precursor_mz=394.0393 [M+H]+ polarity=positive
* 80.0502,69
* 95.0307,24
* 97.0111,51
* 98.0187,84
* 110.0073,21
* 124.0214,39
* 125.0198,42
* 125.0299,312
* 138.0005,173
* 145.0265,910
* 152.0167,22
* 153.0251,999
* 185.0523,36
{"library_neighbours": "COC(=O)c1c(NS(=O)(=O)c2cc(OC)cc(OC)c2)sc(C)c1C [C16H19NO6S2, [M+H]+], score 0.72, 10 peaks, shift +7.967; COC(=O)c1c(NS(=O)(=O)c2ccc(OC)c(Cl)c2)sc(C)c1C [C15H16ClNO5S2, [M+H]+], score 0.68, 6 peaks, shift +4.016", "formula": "C15H14F3NO4S2", "fragments": "145.0265 C7H4F3+; 138.0005 C6H4NOS+; 125.0299 C6H7NS+; 125.0198 C7H3F2+; 124.0214 C6H6NS+; 98.0187 C5H6S+; 97.0111 C5H5S+", "smiles": "COC(=O)c1c(NS(=O)(=O)c2ccccc2C(F)(F)F)sc(C)c1C", "instrument": "Bruker timsTOF Pro 2", "collision_energy": "60 eV", "ccs": "186.1"}
